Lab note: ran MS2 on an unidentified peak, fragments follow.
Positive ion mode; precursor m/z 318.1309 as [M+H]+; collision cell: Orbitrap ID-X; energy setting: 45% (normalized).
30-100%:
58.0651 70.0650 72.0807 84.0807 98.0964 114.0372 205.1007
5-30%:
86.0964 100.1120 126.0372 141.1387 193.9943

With [M+H]+ as the ion type, we get M = 318.1309 - 1.0073 = 317.1236.
25 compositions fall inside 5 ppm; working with C13H23N3O2S2 (+1.4 ppm; RDBE 4).
Fragment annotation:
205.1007 C8H17N2O2S+, loss of C5H7NS
114.0372 C5H8NS+, loss of C8H16N2O2S
72.0807 C4H10N+, loss of C9H14N2O2S2
70.0650 C4H8N+, loss of C9H16N2O2S2
58.0651 C3H8N+, loss of C10H16N2O2S2
Each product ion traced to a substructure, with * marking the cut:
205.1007 *S(=O)(=O)N1CCCN(C)CC1CC
114.0372 *c1nc(C)c(C)s1
Match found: C13H23N3O2S2 / CCC1CN(C)CCCN1S(=O)(=O)c1nc(C)c(C)s1
Stereoisomers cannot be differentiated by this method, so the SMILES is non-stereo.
